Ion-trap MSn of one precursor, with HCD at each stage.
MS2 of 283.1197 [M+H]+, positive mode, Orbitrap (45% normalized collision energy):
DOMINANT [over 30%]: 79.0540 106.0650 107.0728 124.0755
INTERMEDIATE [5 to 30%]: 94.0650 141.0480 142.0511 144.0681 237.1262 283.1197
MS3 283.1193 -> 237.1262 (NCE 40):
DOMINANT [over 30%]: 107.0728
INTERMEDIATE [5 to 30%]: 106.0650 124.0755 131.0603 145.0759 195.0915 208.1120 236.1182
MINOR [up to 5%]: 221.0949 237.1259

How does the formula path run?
C15H15N4O2+ -(NO2)-> C15H15N3+
Give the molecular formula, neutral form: C15H14N4O2
Structure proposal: Cc1cccc(Cn2nc(C)c3c([N+](=O)[O-])cccc32)n1
